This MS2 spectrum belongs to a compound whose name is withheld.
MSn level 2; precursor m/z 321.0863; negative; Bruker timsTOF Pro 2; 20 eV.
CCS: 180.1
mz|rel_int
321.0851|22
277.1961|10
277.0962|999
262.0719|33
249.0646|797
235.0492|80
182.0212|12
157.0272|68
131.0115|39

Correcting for [M-H]-, the parent compound comes out at 321.0863 + 1.0073 = 322.0936 Da.
Of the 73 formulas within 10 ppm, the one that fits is C16H13F3N2O2 (+2.1 ppm, RDBE 10).
MS2 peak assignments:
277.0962 C15H12F3N2-, loss of carbon dioxide (CO2)
249.0646 C13H8F3N2-, loss of C3H4O2
235.0492 C12H6F3N2-, loss of C4H6O2
157.0272 C8H4F3-, loss of C8H8N2O2
131.0115 C6H2F3-, loss of C10H10N2O2
This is 4-(propan-2-yl)-2-[2-(3,4,5-trifluorophenyl)ethenyl]pyrimidine-5-carboxylic acid (C16H13F3N2O2): CC(C)c1nc(C=Cc2cc(F)c(F)c(F)c2)ncc1C(=O)O
